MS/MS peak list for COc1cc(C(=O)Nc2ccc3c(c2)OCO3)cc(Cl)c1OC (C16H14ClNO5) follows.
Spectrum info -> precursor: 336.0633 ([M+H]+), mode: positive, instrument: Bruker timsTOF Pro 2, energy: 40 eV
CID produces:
moz: [77.0387,108.0575,128.0030,136.0399,143.0262,155.9979,158.0136,171.0214,199.0164]
rel: [5,8,4,9,4,15,8,12,100]
ion: ["C6H5+",null,"C6H5ClO+","C7H6NO2+","C7H8ClO+","C7H5ClO2+","C7H7ClO2+","C8H8ClO2+","C9H8ClO3+"]
